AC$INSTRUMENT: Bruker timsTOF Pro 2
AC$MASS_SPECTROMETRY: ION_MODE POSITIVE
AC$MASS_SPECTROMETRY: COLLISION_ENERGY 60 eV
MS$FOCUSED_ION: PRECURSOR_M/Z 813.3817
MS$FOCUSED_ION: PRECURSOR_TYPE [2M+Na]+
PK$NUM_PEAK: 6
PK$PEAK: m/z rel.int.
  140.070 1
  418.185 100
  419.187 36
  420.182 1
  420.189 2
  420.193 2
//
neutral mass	395.1957
formula	C21H25N5O3
rdbe	12
smiles	Cc1nn(-c2ccccc2)c(C)c1NC(=O)CN1C(=O)NC2(CCCCC2)C1=O
